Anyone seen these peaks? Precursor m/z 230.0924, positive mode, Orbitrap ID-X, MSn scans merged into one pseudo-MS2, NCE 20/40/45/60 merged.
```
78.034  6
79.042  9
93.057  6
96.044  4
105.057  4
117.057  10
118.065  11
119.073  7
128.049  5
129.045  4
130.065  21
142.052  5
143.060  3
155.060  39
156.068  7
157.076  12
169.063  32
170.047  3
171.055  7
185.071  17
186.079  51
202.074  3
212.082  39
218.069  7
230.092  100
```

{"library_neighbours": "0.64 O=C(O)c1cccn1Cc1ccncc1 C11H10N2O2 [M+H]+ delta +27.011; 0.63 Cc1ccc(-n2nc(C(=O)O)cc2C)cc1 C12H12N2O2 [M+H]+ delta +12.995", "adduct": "[M+H]+", "formula": "C12H11N3O2", "class": "Pyridines and derivatives", "groups": "methoxy, pyridine", "smiles": "COc1cc(C=NO)nc(-c2ccccn2)c1", "name": "(E)-4-Methoxy(2,2'-bipyridine)-6-carboxaldehyde oxime"}
